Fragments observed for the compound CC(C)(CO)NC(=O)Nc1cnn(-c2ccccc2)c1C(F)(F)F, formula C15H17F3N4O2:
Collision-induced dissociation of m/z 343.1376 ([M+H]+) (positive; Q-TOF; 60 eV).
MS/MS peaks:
STRONG [over 30%] at m/z 134.041; 141.045 [C9H5N2+]; 159.036; 179.042; 214.042 [C11H5FN3O+].
MEDIUM [5 to 30%] at m/z 77.039 [C6H5+]; 129.045; 152.031; 156.056 [C9H6N3+]; 168.056; 188.062; 211.062.
